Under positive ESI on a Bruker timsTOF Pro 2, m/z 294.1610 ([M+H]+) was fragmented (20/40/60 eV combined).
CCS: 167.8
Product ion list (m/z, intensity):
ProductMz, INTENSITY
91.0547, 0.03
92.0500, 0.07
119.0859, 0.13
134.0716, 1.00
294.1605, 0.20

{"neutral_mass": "293.1528", "precursor_ion": "C18H20N3O+", "diagnostic_ions": "91.0547 = benzyl/tropylium", "formula": "C18H19N3O", "rdbe": "11", "smiles": "Cc1ccc(CCC(=O)Nc2nc3ccccc3[nH]2)c(C)c1", "name": "N-(1H-1,3-benzodiazol-2-yl)-3-(2,4-dimethylphenyl)propanamide"}
